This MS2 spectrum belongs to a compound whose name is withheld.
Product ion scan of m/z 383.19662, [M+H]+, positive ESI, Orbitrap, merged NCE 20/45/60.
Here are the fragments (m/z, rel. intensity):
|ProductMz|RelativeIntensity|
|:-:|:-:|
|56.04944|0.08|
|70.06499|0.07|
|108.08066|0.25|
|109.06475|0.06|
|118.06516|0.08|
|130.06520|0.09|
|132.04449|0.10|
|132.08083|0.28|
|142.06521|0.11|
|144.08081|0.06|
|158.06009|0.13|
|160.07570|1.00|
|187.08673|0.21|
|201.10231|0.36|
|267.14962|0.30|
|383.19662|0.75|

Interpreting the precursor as [M+H]+ gives M = 383.19662 - 1.0073, i.e. 382.1893 Da.
5 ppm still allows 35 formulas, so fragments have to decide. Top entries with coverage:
C22H26N2O4 +0.2 ppm, 100%
C16H27N6O3P +2.9 ppm, 100%
C15H23FN8O3 +4.3 ppm, 100%
Equal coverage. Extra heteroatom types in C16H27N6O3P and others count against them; C22H26N2O4 stands (+0.2 ppm, RDBE 11).
With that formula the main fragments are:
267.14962 C17H19N2O+, loss of C5H8O3
201.10231 C12H13N2O+, loss of C10H14O3
160.07570 C10H10NO+, loss of C12H17NO3
132.08083 C9H10N+, loss of C13H17NO4
108.08066 C7H10N+, loss of C15H17NO4
Everything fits C=CC1CN2CCC3(C(=O)Nc4ccccc43)C2CC1C(=COC)C(=O)OC, a C22H26N2O4 molecule.
